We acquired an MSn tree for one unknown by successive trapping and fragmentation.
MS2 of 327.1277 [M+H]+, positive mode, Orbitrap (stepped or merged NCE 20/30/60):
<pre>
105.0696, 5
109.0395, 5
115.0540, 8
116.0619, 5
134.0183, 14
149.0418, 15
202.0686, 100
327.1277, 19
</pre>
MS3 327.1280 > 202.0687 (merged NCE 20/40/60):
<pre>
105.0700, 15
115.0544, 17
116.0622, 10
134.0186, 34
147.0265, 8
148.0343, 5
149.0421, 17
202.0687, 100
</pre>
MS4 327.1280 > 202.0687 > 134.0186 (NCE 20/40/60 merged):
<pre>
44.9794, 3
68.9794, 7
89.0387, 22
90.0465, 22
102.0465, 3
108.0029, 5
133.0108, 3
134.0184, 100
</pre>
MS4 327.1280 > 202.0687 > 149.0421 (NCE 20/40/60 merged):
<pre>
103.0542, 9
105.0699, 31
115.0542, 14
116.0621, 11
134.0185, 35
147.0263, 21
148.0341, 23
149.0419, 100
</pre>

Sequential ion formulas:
C17H19N4OS+ -(C5H7N3O)-> C12H12NS+ -(C3H3N)-> C9H9S+
formula: C17H18N4OS
smiles: Cc1sc(CCNC(=O)c2ccnn2C)nc1-c1ccccc1
